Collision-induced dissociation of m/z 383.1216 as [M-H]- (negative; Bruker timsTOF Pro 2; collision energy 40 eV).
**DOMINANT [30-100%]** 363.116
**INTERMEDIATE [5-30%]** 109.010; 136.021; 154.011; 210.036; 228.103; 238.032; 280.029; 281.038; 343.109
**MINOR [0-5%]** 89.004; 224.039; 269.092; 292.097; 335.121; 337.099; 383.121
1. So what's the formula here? C21H18F2N2O3
2. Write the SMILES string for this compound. C1(N2C(=O)c3ccc(C(=O)Nc4cc(F)ccc4F)cc3C2=O)CCCCC1
